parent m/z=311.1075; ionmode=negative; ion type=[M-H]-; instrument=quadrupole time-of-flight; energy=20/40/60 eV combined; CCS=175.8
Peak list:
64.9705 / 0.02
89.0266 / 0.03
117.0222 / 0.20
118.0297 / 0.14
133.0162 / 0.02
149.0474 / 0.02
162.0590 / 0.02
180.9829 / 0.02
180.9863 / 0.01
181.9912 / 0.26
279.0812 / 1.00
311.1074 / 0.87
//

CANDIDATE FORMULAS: C14H17F5O2 (-0.3 ppm), C22H16O2 (-0.8 ppm), C14H20N2O4S (+1.3 ppm), C10H19F2N4O3P (-4.8 ppm), C20H15F3 (+7.0 ppm); 51 CHNOPSFCl formulas within 10 ppm
FORMULA: C14H20N2O4S
PRECURSOR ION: C14H19N2O4S-
FRAGMENTS: 279.0812 C13H15N2O3S-, 181.9912 C7H4NO3S-, 118.0297 C7H4NO-, 117.0222 C7H3NO-
SMILES: COC(=O)Nc1ccc(S(=O)(=O)N2CCC(C)CC2)cc1
